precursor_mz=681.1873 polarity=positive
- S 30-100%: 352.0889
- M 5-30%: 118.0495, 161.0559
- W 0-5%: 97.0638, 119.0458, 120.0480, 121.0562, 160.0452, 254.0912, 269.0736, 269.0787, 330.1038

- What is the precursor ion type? [2M+Na]+
- Enter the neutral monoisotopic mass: 329.0987
- Elemental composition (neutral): C14H14F3N3O3
- Propose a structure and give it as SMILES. Cc1cc(NC(=O)COc2ccccc2OCC(F)(F)F)[nH]n1
- MS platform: Bruker timsTOF Pro 2
- Collision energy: 60 eV
- Collision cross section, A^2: 258.4
